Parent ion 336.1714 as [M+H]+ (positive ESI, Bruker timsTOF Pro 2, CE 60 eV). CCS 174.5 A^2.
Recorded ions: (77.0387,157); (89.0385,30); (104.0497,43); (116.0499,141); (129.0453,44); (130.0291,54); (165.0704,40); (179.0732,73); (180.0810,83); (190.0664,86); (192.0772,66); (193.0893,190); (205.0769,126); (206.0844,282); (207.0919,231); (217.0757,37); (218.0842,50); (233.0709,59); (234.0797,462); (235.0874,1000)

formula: C20H21N3O2
smiles: N#Cc1ccccc1CNc1ccccc1C(=O)N1CCCC1CO
